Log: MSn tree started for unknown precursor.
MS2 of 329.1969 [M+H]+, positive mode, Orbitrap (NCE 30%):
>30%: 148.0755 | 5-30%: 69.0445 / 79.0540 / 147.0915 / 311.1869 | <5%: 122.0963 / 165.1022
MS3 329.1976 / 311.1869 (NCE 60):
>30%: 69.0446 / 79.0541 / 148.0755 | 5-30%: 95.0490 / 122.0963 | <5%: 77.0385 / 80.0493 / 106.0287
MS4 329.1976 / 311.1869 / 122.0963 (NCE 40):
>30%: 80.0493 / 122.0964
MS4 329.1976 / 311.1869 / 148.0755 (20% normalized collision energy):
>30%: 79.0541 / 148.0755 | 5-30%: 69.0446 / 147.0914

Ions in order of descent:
C18H25N4O2+, minus H2O gives C18H23N4O+, minus C10H11N3O gives C8H12N+
C18H25N4O2+, minus H2O gives C18H23N4O+, minus C9H13N3 gives C9H10NO+
Formula	C18H24N4O2
Smiles	O=C(NC1CC(Cn2cccn2)CC1O)c1cc2n(c1)CCCC2
